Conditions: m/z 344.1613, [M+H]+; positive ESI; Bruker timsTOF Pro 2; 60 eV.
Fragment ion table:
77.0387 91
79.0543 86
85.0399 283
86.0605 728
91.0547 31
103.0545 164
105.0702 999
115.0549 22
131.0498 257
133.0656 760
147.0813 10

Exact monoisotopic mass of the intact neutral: 343.1532. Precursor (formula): C18H22N3O4+. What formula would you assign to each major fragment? 133.0656 C9H9O+, 131.0498 C9H7O+, 105.0702 C8H9+, 86.0605 C4H8NO+, 85.0399 C3H5N2O+. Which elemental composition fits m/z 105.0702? C8H9+. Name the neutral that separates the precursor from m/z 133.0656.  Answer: C9H13N3O3. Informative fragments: 91.0547 = benzyl/tropylium; 77.0387 = phenyl. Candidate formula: C18H21N3O4. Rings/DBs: 10. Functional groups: amide; benzene ring; morpholine. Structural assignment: Cc1nnc(C2COCCN2C(=O)CC2CCOc3ccccc32)o1.
